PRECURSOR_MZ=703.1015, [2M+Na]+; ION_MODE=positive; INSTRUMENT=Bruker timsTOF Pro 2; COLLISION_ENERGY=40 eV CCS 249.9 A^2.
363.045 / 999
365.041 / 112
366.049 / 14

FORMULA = C14H16N2O4S2
FRAGMENTS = 363.045 C14H16N2NaO4S2+
